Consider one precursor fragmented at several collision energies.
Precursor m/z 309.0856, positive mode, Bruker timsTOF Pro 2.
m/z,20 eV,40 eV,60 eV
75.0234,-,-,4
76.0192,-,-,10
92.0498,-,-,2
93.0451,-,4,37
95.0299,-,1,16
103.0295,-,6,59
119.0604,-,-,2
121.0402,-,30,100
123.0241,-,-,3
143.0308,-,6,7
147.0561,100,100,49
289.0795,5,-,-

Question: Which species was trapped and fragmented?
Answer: [M+H]+
Question: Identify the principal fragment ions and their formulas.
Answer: 103.0295 C6H3N2+; 93.0451 C5H5N2+
Question: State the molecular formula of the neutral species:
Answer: C15H11F3N2O2
Question: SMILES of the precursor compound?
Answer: N#Cc1cccn(CCOc2ccccc2C(F)(F)F)c1=O
